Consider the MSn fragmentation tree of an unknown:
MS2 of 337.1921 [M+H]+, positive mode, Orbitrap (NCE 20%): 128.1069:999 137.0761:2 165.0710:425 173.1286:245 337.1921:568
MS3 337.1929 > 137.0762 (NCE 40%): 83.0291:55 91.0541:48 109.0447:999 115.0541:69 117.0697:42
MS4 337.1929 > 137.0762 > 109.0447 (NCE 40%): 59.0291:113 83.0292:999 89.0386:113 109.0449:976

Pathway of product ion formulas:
C18H26FN2O3+ -(C9H16N2O3)-> C9H10F+ -(C2H4)-> C7H6F+
Which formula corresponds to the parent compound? C18H25FN2O3
Suggested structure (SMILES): C1CCOc2cc(F)ccc2C1NC(=O)C(C)(C)N1CCOCC1
